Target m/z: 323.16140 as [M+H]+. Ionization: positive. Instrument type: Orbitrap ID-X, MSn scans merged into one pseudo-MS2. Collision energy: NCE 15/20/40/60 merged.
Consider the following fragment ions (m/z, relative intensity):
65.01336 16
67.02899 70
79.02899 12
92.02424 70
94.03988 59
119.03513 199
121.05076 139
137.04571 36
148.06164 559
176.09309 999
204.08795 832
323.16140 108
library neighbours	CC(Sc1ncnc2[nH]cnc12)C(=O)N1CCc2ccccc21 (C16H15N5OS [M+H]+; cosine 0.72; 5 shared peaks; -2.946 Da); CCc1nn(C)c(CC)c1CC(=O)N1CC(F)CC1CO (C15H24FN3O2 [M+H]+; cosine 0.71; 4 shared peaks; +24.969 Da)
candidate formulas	C17H18N6O (-0.3 ppm), C19H21F3O (-1.0 ppm), C9H22N8O3S (+1.8 ppm), C12H18F4N6 (+3.8 ppm); 20 CHNOPSFCl formulas within 5 ppm
formula	C17H18N6O
rdbe	12
smiles	CCn1cnc2c(NCC(=O)N3CCc4ccccc43)ncnc21
